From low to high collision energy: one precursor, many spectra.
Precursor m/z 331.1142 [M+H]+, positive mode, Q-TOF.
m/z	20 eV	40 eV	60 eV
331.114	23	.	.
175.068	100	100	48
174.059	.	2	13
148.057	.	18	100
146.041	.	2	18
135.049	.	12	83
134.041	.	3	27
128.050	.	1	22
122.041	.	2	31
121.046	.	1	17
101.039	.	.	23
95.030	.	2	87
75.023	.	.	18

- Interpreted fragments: 175.068 C10H8FN2+; 174.059 C10H7FN2+; 146.041 C9H5FN+; 128.050 C9H6N+; 95.030 C6H4F+; 75.023 C6H3+
- Molecular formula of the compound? C15H15FN6S
- Candidate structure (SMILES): C=CCn1c(N)nnc1SCc1ccn(-c2ccc(F)cc2)n1
- Name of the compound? 5-({[1-(4-fluorophenyl)-1H-pyrazol-3-yl]methyl}sulfanyl)-4-(prop-2-en-1-yl)-4H-1,2,4-triazol-3-amine
